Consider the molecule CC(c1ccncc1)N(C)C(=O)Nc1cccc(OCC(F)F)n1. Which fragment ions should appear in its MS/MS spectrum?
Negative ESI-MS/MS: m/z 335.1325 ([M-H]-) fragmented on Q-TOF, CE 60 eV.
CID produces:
Mass | RelativeIntensity | label
----- | ----- | -----
78.0358 | 82 | 
89.0147 | 10 | C5HN2-
90.0349 | 4 | C6H4N-
91.0315 | 14 | 
92.0144 | 42 | C5H2NO-
92.0526 | 3 | 
93.0458 | 23 | C5H5N2-
94.0293 | 6 | C5H4NO-
105.0475 | 34 | 
106.0171 | 7 | C5H2N2O-
106.0192 | 3 | 
108.0322 | 4 | C5H4N2O-
109.0408 | 4 | C5H5N2O-
116.0132 | 3 | C7H2NO-
133.0411 | 100 | C7H5N2O-
134.0121 | 8 | C6H2N2O2-
